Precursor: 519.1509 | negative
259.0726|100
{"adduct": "[2M-H]-", "neutral_mass": "260.0797", "formula": "C13H12N2O4", "fragments": "259.0726 C13H11N2O4-", "rdbe": "9", "instrument": "Bruker timsTOF Pro 2", "collision_energy": "20 eV", "ccs": "220.1"}
